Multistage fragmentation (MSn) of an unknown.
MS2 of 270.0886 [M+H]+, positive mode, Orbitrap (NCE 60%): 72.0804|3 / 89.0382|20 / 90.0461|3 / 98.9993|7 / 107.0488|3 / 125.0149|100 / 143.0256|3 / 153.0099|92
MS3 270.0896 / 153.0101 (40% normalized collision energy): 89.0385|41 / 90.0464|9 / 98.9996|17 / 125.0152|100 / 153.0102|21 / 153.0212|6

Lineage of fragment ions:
C13H17ClNO3+, minus C5H11NO2 gives C8H6ClO+
Formula	C13H16ClNO3
Smiles	CCC(C(=O)O)N(C)C(=O)c1ccc(C)cc1Cl
